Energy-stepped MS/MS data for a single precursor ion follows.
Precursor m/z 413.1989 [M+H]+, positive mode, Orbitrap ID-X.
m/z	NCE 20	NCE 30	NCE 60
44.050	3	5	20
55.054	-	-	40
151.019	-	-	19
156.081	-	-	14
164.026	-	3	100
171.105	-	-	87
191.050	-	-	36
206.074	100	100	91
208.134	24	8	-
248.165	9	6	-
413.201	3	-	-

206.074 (C12H13ClN+) rules the low-energy spectrum, and 164.026 (C9H7ClN+) rules the high-energy one.
1. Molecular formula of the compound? C24H29ClN2O2
2. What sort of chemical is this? Indoles and derivatives / Indoles
3. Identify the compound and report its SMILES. c1cccc(OCCNC(C)(C)Cc2c[nH]c3ccc(Cl)cc23)c1OCC1CC1
